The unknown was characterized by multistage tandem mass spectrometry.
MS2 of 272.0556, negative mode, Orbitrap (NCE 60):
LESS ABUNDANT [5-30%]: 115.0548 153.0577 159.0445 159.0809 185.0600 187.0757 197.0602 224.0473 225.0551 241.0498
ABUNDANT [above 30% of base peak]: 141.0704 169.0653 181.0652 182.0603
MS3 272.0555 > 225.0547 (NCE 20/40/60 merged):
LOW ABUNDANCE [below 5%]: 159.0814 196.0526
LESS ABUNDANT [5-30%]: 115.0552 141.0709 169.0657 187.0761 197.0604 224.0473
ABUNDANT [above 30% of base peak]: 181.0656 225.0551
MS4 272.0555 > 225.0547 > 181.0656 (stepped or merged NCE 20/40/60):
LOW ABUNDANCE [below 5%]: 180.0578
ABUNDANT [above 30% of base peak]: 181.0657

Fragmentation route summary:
C14H10NO5- -(HNO2)-> C14H9O3- -(CO2)-> C13H9O-
Which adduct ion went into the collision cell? [M-H]-
What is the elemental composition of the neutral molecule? C14H11NO5
Identify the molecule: Tolcapone
Putative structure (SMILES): Cc1ccc(C(=O)c2cc(O)c(O)c([N+](=O)[O-])c2)cc1
